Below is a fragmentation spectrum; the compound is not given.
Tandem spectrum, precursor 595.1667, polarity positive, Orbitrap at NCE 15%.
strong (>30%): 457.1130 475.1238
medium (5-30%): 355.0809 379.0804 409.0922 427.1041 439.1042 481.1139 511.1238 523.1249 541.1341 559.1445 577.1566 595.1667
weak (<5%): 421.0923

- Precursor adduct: [M+H]+
- Which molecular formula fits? C27H30O15
- Present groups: phenol, alcohol, benzene ring
- Proposed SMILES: O=c1c(-c2ccc(O)cc2)coc2c(C3OC(CO)C(O)C(O)C3O)c(O)c(C3OC(CO)C(O)C(O)C3O)c(O)c12
- What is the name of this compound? Paniculatin
